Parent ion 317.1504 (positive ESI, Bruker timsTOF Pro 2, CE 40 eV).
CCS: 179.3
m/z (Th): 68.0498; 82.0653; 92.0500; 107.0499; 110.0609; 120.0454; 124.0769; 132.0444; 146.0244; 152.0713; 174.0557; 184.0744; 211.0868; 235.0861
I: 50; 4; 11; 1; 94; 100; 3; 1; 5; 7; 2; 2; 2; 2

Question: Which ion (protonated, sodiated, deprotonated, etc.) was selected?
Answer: [M+H]+
Question: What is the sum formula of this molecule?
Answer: C17H20N2O4
Question: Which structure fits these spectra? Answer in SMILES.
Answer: CCOC(=O)c1ccccc1NC(=O)CCc1c(C)noc1C
